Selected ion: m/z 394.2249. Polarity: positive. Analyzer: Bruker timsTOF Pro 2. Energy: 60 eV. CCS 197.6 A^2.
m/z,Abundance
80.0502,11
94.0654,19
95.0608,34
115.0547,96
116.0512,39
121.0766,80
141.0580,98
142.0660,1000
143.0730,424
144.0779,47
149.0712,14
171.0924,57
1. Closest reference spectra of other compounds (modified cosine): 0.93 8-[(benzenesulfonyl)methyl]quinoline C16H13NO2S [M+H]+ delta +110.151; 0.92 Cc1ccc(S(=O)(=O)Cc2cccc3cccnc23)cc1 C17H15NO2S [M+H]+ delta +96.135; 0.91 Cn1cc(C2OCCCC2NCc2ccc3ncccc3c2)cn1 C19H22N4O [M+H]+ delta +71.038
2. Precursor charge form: [M+H]+
3. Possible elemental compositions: C22H27N5O2 (+2.9 ppm), C17H33FN3O4P (-4.2 ppm), C14H31N7O4S (+4.6 ppm), C17H27F4N5O (+6.2 ppm), C14H26F3N9O (-9.2 ppm); 46 CHNOPSFCl formulas within 10 ppm
4. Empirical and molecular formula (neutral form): C22H27N5O2
5. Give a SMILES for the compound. COCCN1C(=O)CC(CNCc2ccc3ncccc3c2)C1c1cnn(C)c1
